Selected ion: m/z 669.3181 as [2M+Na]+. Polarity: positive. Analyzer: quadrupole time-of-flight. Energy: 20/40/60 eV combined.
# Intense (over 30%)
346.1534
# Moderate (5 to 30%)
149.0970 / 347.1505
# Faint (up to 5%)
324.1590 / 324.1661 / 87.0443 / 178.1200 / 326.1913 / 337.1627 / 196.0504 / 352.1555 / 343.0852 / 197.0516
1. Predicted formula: C19H21N3O2
2. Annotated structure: COc1c(C)cc(CN(C)c2nc3ccccc3c(=O)[nH]2)cc1C
3. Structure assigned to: 2-{[(4-methoxy-3,5-dimethylphenyl)methyl](methyl)amino}-3,4-dihydroquinazolin-4-one
